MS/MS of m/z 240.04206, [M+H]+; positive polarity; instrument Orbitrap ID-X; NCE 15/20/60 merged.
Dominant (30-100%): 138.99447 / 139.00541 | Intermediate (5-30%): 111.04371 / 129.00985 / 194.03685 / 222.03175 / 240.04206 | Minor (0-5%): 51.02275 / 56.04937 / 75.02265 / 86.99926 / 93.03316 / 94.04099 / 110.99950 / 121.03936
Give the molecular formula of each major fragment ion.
222.03175 C11H9ClNO2+, 194.03685 C10H9ClNO+, 139.00541 C9HNO+, 138.99447 C7H4ClO+, 75.02265 C6H3+, 56.04937 C3H6N+
Which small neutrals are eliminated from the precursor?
H2O (water) to 222.03175, CH2O2 (formic acid (or H2O + CO)) to 194.03685
Deduce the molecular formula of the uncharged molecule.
C11H10ClNO3
RDB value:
7
Compound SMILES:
O=C(NC1(C(=O)O)CC1)c1ccccc1Cl
